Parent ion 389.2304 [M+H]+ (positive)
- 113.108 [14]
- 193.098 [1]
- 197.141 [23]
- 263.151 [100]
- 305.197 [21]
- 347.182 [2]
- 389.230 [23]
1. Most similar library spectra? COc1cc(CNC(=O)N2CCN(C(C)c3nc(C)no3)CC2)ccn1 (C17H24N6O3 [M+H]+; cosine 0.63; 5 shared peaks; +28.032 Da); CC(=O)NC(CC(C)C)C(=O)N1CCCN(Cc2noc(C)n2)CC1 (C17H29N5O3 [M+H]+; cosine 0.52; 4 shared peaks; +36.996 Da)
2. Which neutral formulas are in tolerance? C14H31F3N6OS (-0.2 ppm), C19H28N6O3 (+2.2 ppm), C12H33FN8OS2 (+7.3 ppm), C17H27F3N6O (+8.4 ppm); 61 CHNOPSFCl formulas within 10 ppm
3. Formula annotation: C19H28N6O3
4. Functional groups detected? tertiary amine, urea, pyridine, piperazine
5. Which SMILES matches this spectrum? Cc1noc(C(C)N2CCN(C(=O)NCc3ccnc(OC(C)C)c3)CC2)n1
6. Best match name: 4-[1-(3-methyl-1,2,4-oxadiazol-5-yl)ethyl]-N-{[2-(propan-2-yloxy)pyridin-4-yl]methyl}piperazine-1-carboxamide
7. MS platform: Bruker timsTOF Pro 2
8. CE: 20 eV
9. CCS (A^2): 188.3
